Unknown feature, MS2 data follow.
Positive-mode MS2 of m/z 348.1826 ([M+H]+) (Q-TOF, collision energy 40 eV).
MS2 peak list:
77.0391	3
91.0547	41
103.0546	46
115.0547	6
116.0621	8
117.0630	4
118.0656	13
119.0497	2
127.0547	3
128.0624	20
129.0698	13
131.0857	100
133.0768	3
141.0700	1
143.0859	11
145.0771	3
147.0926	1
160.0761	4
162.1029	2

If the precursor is [M+H]+, then M = 348.1826 - 1.0073 = 347.1753 Da.
10 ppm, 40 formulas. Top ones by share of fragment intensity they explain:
C17H22FN5O2 -1.2 ppm, 99%
C20H21N5O +2.1 ppm, 99%
C18H26N3O2P -2.7 ppm, 99%
Fragment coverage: C20H21N5O equals C17H22FN5O2. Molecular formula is C20H21N5O (+2.1 ppm, RDBE 13).
Taking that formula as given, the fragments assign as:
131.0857 C10H11+, loss of C10H11N5O
129.0698 C10H9+, loss of C10H13N5O
128.0624 C10H8+, loss of C10H14N5O
118.0656 C8H8N+, loss of C12H14N4O
116.0621 C9H8+, loss of C11H14N5O
103.0546 C8H7+, loss of C12H15N5O
91.0547 C7H7+, loss of C13H15N5O
Structural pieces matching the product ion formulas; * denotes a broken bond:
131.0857 *CC1(c2ccccc2)CC1
129.0698 *CC1(c2ccccc2)CC1
116.0621 *C1(c2ccccc2)CC1
91.0547 *c1ccc(C)cc1
It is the C20H21N5O compound drawn as Cc1ccc(-c2nnn(CC(=O)NCC3(c4ccccc4)CC3)n2)cc1.
